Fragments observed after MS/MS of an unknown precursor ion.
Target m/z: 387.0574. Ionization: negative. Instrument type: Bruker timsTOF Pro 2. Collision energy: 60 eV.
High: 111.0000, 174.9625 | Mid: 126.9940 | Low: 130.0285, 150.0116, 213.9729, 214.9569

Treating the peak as [M-H]- leaves a neutral of 387.0574 + 1.0073 = 388.0647 Da.
Formula: C19H17ClN2O3S, -0.4 ppm, RDBE 12 (one of 208 candidates at 10 ppm).
Working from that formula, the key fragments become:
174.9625 C6H4ClO2S-, loss of C13H12N2O
111.0000 C6H4Cl-, loss of C13H12N2O3S
Matched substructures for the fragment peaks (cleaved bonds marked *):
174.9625 *S(=O)(=O)c1ccc(Cl)cc1
111.0000 *c1ccc(Cl)cc1
Formula C19H17ClN2O3S - structure O=S(=O)(Cc1nc(C2(c3ccccc3)CCC2)no1)c1ccc(Cl)cc1.
